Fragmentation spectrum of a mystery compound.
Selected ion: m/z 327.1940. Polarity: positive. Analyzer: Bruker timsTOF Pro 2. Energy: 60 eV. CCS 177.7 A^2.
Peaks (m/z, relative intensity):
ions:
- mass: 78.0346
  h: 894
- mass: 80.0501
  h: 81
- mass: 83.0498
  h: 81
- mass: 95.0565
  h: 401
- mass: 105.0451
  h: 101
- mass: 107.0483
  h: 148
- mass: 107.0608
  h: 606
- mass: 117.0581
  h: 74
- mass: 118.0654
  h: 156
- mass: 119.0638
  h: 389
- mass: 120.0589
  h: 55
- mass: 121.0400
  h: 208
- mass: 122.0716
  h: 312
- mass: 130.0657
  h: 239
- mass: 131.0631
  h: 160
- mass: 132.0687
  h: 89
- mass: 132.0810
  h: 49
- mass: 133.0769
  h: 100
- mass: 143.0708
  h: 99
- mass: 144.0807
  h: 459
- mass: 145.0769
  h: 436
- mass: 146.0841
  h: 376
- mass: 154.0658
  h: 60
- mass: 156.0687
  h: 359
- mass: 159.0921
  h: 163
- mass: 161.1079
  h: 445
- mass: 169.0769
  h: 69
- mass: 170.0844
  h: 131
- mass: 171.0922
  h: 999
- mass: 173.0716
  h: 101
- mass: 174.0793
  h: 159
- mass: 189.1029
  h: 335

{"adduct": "[M+H]+", "fragments": "171.0922 C11H11N2+; 161.1079 C10H13N2+; 156.0687 C10H8N2+; 146.0841 C9H10N2+; 145.0769 C9H9N2+; 144.0807 C10H10N+; 107.0608 C6H7N2+; 78.0346 C5H4N+", "formula": "C17H22N6O", "groups": "amide; aniline nitrogen; pyridine; pyrrolidine", "smiles": "CC1CN(c2ccccn2)CC1C(=O)NC1(c2nnc[nH]2)CCC1", "name": "(3S,4S)-4-methyl-1-(pyridin-2-yl)-N-[1-(4H-1,2,4-triazol-3-yl)cyclobutyl]pyrrolidine-3-carboxamide"}
